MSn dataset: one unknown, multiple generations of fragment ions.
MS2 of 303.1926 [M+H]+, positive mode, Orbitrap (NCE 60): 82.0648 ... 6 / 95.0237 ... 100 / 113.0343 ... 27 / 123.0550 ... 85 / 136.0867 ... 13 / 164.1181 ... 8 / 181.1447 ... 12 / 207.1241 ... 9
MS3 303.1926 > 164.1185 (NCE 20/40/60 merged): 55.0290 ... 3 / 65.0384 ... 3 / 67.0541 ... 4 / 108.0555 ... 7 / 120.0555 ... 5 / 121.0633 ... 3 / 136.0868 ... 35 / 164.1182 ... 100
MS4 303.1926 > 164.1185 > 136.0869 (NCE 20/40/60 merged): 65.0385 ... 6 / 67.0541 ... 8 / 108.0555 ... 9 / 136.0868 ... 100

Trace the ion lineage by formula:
C15H23N6O+ -(C6H9N3O)-> C9H14N3+ -(C2H4)-> C7H10N3+
{"formula": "C15H22N6O", "smiles": "C1(c2nncn2CC)CCN(C(=O)c2ccnn2CC)CC1", "name": "1-(1-ETHYL-1H-PYRAZOLE-5-CARBONYL)-4-(4-ETHYL-4H-1,2,4-TRIAZOL-3-YL)PIPERIDINE"}
